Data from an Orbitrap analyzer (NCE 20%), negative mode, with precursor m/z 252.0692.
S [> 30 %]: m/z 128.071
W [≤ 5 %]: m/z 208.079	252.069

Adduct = [M-H]-
Formula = C12H15NO3S
Fragments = 208.079 C11H14NOS-, 128.071 C6H10NO2-
Neutral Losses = CO2 (carbon dioxide) to 208.079
Smiles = O=C(O)CC1CCCN1C(=O)Cc1ccsc1
